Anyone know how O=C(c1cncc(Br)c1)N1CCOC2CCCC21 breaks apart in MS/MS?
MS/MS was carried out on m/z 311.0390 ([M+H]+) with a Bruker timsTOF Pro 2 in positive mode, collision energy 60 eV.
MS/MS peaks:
+++ [over 30%]:
130.950	157.961 [C5H5BrN+]	185.955 [C6H5BrNO+]
++ [5 to 30%]:
78.034 [C5H4N+]	79.042 [C5H5N+]	126.091 [C7H12NO+]	133.961	155.945 [C5H3BrN+]	156.952 [C5H4BrN+]
+ [up to 5%]:
98.060 [C5H8NO+]	108.081 [C7H10N+]	170.968
